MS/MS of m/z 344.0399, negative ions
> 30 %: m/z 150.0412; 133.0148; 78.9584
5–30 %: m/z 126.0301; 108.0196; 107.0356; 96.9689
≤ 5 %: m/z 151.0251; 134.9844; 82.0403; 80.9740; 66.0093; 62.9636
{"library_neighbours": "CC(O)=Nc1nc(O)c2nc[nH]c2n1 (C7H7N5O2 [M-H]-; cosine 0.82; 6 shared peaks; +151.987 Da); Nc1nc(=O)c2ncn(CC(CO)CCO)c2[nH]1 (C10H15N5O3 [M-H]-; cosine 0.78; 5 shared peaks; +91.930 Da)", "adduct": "[M-H]-", "neutral_mass": "345.0474", "candidate_formulas": "C10H12N5O7P (-0.7 ppm), C12H7F4N5O3 (-3.8 ppm), C18H13F2NS2 (+4.1 ppm), C11H8N9O3P (-4.6 ppm); 54 CHNOPSFCl formulas within 5 ppm", "formula": "C10H12N5O7P", "fragments": "78.9584 O3P-", "smiles": "NC1=NC(=O)C2N=CN(C3OC4COP(=O)(O)OC4C3O)C2=N1", "instrument": "Orbitrap ID-X", "collision_energy": "NCE 60%"}
